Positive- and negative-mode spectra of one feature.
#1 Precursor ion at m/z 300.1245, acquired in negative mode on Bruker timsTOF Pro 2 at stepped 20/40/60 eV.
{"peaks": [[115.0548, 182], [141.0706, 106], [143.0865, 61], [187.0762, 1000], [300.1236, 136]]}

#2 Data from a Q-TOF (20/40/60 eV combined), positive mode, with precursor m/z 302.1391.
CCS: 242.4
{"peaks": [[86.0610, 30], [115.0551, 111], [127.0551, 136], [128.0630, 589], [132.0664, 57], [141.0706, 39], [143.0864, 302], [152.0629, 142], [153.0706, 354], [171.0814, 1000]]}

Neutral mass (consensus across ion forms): 301.1318 from 300.1245 as [M-H]-, 301.1318 from 302.1391 as [M+H]+
FORMULA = C17H19NO4
FRAGMENTS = from the [M+H]+ precursor, 171.0814 C12H11O+, 153.0706 C12H9+, 152.0629 C12H8+, 143.0864 C11H11+, 128.0630 C10H8+
SMILES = O=C(O)C1COCCN1C(=O)C1CC12CCc1ccccc12
